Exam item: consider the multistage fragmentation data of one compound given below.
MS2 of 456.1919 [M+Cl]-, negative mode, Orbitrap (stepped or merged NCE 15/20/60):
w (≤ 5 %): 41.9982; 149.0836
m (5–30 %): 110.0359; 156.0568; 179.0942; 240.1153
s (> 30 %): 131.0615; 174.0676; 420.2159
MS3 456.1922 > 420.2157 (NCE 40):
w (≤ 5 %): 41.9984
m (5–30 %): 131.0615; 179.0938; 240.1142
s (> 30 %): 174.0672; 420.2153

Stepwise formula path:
C22H27ClN7O2- -(ClH)-> C22H26N7O2-
So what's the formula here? C22H27N7O2
Elucidated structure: Cc1nc2c(C(=O)NC3CCCN(c4cc(N5CCOCC5)ncn4)C3)cccc2[nH]1
